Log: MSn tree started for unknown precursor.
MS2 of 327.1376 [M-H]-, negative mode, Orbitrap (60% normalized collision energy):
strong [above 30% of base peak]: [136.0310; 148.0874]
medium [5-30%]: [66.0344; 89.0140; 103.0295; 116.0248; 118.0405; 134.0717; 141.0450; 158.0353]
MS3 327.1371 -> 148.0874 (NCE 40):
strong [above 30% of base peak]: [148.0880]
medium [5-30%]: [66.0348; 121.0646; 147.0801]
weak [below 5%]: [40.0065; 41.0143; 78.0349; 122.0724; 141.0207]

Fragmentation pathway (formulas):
C16H16FN6O- -(C8H6FN3O)-> C8H10N3-
formula	C16H17FN6O
smiles	N#Cc1cnc(NCC2CCC(c3nc(C4CC4)n[nH]3)O2)c(F)c1
name	6-({[(2R,5S)-5-(3-cyclopropyl-1H-1,2,4-triazol-5-yl)oxolan-2-yl]methyl}amino)-5-fluoropyridine-3-carbonitrile
